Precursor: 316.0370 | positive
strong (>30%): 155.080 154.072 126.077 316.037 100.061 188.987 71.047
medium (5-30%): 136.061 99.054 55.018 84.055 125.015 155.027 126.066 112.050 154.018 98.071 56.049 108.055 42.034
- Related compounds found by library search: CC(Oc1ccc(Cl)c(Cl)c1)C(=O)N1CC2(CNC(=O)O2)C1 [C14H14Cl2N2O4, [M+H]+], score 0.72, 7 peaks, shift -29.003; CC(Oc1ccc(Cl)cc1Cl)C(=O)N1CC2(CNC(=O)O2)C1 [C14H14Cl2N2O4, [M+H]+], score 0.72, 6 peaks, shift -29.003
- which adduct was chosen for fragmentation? [M+H]+
- Mass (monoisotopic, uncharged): 315.0290
- Chemical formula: C11H11Cl2N5O2
- Assign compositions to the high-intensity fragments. 155.080 C5H9N5O+; 154.072 C5H8N5O+; 126.077 C4H8N5+
- Which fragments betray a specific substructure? 125.015 = chlorobenzyl
- 2D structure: C(C)(Oc1ccc(Cl)cc1Cl)C(=O)Nc1nnn(C)n1
- Which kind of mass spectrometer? Orbitrap ID-X
- CE: merged NCE 20/30/60
